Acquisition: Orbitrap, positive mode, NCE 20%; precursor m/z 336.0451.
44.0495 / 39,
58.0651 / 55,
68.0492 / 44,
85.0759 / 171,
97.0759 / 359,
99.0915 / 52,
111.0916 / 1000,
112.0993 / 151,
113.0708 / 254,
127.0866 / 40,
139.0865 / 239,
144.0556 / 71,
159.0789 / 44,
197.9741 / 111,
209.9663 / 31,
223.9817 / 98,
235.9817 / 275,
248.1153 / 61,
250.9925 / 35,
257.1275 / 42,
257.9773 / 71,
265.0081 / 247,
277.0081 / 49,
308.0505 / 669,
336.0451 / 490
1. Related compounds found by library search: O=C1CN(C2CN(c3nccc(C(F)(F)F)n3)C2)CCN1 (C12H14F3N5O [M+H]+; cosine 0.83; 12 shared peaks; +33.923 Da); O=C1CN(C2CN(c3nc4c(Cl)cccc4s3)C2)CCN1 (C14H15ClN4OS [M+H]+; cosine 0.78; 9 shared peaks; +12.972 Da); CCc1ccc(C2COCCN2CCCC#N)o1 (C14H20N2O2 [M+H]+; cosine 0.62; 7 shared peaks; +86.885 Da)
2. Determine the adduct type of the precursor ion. [M+H]+
3. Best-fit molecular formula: C13H14BrN5O
4. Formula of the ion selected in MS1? C13H15BrN5O+
5. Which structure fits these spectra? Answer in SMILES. N#Cc1cc(Br)cnc1N1CC(N2CCNC(=O)C2)C1
